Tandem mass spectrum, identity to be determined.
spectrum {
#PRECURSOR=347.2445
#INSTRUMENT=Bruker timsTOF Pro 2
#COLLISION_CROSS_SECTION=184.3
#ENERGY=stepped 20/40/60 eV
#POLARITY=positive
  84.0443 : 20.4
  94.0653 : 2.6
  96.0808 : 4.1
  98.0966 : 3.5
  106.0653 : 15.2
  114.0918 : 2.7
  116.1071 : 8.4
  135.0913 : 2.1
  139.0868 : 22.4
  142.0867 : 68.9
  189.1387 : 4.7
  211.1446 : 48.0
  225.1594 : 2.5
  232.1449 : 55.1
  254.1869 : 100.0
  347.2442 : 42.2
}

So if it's [M+H]+, the molecule itself is 347.2445 - 1.0073 = 346.2372 Da.
Note: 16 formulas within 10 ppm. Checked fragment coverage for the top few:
C19H30N4O2 +1.0 ppm, 100%
C16H31FN4O3 -2.3 ppm, 79%
C17H35N2O3P -3.8 ppm, 79%
C16H34N4O2S -8.7 ppm, 79%
C19H30N4O2 accounts for the largest share of fragment intensity and is selected (+1.0 ppm, RDBE 7).
Which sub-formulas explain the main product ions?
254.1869 C13H24N3O2+, loss of C6H7N
232.1449 C13H18N3O+, loss of C6H13NO
211.1446 C11H19N2O2+, loss of C8H12N2
142.0867 C7H12NO2+, loss of C12H19N3
139.0868 C7H11N2O+, loss of C12H20N2O
106.0653 C7H8N+, loss of C12H23N3O2
84.0443 C4H6NO+, loss of C15H25N3O
Likely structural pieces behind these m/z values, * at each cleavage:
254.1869 *CN1CCC(NC(=O)N2CC(C)OC(C)C2)CC1
232.1449 *C(=O)NC1CCN(CCc2ccncc2)CC1
142.0867 *C(=O)N1CC(C)OC(C)C1
139.0868 *CN1CCC(NC(*)=O)CC1
This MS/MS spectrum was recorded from C(Cc1ccncc1)N1CCC(NC(=O)N2CC(C)OC(C)C2)CC1, which has the formula C19H30N4O2.
